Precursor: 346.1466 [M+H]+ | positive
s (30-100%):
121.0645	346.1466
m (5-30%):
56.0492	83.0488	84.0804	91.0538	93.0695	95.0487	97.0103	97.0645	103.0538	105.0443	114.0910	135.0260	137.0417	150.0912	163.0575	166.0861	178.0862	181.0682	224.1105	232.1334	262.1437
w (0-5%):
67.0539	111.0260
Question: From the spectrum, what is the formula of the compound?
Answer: C19H23NO3S
Question: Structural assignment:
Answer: CC(Oc1ccccc1)C(=O)NCC1(c2cccs2)CCOCC1
Question: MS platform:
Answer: Orbitrap ID-X
Question: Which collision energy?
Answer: NCE 20/30/60 merged
